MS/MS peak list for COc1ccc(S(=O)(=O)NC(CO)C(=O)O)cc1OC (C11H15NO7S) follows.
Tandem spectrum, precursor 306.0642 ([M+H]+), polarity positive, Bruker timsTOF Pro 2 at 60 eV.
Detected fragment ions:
77.039 100 | 92.026 49 | 94.042 40 | 107.012 38 | 88.039 28 | 121.027 26 | 66.046 19 | 79.055 17 | 125.061 17 | 65.038 14 | 122.039 10 | 95.013 8 | 121.032 7 | 124.033 7 | 70.028 6
